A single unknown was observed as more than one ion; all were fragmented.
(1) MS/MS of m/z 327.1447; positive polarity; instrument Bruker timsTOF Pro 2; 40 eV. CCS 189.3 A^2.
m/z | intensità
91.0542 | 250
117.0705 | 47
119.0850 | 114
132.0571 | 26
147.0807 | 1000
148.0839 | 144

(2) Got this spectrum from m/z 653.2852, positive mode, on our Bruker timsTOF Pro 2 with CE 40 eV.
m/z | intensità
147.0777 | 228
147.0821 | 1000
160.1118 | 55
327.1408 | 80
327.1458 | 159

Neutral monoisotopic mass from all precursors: 326.1374 from 327.1447 as [M+H]+, 326.1390 from 653.2852 as [2M+H]+.
1. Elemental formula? C17H18N4O3
2. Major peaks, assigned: from the [2M+H]+ precursor, 327.1458 C17H19N4O3+; 160.1118 C11H14N+; 147.0821 C10H11O+
3. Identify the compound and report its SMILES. CC(C)c1ccc(C(=O)NCCn2cc(C#N)c(=O)[nH]c2=O)cc1
